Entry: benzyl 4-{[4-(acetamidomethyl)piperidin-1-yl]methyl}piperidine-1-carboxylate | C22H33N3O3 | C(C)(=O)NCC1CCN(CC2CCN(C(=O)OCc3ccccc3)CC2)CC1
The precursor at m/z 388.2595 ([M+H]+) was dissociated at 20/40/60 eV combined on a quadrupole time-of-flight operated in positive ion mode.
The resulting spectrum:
91.055:100[C7H7+] 96.081:6[C6H10N+] 98.097:14[C6H12N+] 169.134:5[C9H17N2O+] 188.144:20[C13H18N+] 252.208:5[C14H26N3O+] 388.260:69[C22H34N3O3+]
